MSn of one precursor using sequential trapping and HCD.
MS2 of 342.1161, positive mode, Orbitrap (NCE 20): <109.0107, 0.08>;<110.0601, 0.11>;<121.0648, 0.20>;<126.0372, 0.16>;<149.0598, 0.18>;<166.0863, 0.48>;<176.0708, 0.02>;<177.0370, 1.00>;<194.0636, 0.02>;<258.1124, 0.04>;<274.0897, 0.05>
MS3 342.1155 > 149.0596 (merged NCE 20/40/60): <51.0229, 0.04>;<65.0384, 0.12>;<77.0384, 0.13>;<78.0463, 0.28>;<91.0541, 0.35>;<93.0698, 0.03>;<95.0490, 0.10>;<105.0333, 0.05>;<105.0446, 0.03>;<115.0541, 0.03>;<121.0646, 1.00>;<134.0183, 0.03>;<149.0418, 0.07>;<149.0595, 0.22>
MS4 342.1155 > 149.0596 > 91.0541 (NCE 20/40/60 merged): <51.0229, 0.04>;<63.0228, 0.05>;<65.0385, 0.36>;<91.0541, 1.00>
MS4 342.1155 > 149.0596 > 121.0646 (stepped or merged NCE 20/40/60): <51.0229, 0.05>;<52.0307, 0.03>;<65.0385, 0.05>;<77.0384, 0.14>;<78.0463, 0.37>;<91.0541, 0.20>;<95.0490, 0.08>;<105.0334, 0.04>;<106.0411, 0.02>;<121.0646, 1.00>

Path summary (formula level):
C19H20NO3S+ -(C10H11NOS)-> C9H9O2+ -(C2H2O2)-> C7H7+
C19H20NO3S+ -(C10H11NOS)-> C9H9O2+ -(CO)-> C8H9O+
Selected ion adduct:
[M+H]+
What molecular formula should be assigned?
C19H19NO3S
Enter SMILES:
COc1cccc(CC(=O)NCC(c2ccco2)c2cccs2)c1
